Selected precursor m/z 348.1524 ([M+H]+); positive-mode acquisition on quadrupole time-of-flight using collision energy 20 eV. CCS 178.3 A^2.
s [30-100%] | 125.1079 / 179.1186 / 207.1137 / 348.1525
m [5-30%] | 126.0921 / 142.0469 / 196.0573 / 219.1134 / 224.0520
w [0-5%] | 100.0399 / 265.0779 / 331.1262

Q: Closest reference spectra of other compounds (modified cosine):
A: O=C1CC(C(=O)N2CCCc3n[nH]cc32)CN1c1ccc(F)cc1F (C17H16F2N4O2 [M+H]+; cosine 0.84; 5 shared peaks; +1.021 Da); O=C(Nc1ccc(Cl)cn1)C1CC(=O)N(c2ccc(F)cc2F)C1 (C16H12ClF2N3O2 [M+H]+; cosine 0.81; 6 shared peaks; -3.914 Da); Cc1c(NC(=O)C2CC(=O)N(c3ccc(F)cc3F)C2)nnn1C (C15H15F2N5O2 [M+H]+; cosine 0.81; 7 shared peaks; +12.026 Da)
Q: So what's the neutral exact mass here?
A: 347.1445
Q: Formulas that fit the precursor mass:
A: C9H21F3N7O2P (+1.4 ppm), C18H19F2N3O2 (+1.7 ppm), C11H27FN3O4PS (+2.1 ppm), C13H17F4N7 (-8.7 ppm), C10H20F3N5O5 (+10.0 ppm); 64 CHNOPSFCl formulas within 10 ppm
Q: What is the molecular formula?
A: C18H19F2N3O2
Q: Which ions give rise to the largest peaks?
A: 219.1134 C12H15N2O2+; 207.1137 C11H15N2O2+; 196.0573 C10H8F2NO+; 142.0469 C7H6F2N+; 125.1079 C7H13N2+
Q: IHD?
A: 10
Q: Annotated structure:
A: O=C1CC(c2nc(CC3CCCC3)no2)CN1c1c(F)cccc1F
